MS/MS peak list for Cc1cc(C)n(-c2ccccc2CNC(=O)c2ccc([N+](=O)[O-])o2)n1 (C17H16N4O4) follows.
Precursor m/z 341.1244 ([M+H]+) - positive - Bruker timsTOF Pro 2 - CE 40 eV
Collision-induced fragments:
185.108 999
170.085 179
144.082 161
168.082 92
143.074 73
169.079 69
167.074 52
158.097 43
117.071 39
141.071 33
184.100 30
130.066 29
127.055 25
CCS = 181.7
